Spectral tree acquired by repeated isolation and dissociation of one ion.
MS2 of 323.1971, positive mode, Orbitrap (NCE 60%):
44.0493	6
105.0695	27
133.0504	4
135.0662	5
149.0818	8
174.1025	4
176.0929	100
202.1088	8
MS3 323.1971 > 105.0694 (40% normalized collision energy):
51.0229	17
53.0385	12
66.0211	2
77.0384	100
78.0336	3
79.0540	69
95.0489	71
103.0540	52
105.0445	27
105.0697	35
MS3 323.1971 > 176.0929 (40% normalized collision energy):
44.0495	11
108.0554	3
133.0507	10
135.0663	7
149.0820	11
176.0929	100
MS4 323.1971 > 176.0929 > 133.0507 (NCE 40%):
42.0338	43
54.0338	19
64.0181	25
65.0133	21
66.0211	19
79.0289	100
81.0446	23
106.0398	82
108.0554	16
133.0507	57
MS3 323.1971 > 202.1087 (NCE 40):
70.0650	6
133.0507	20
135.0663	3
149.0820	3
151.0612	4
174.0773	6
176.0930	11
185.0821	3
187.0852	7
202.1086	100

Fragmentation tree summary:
C18H23N6+ -(C10H14N6)-> C8H9+
C18H23N6+ -(C10H13N)-> C8H10N5+ -(C2H5N)-> C6H5N4+
C18H23N6+ -(C8H11N)-> C10H12N5+
Question: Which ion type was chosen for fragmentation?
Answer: [M+H]+
Question: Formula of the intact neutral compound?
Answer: C18H22N6
Question: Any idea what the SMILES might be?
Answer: Cn1cnc2c(N3CCN(CCc4ccccc4)CC3)ncnc21
